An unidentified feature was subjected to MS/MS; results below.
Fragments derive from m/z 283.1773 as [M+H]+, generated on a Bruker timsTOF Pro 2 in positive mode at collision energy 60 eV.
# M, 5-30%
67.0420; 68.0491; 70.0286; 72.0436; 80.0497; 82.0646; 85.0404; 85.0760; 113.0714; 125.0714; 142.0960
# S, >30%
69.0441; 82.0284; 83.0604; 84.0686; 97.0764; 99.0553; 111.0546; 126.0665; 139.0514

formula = C13H22N4O3
smiles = CCN(C(=O)N1CCN2C(=O)C(=O)NCC2C1)C(C)C
name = N-ethyl-6,7-dioxo-N-(propan-2-yl)-octahydro-1H-[1,4]diazino[1,2-a]pyrazine-2-carboxamide
